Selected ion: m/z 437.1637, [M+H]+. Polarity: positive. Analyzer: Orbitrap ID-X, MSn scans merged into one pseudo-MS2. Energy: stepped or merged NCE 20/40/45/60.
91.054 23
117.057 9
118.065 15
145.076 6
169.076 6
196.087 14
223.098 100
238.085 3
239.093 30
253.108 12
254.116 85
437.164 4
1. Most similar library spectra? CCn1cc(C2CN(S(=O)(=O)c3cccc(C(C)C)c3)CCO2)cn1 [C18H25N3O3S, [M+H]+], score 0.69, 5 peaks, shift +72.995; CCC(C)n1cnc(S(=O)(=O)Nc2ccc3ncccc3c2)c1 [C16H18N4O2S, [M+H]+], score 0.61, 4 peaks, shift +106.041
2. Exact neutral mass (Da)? 436.1569
3. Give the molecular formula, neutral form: C23H24N4O3S
4. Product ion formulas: 239.093 C13H11N4O+; 223.098 C13H11N4+; 91.054 C7H7+
5. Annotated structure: COc1ccc2nc(-c3ccc(C)c(NS(=O)(=O)c4cc(C)c(C)cc4C)c3)cn2n1
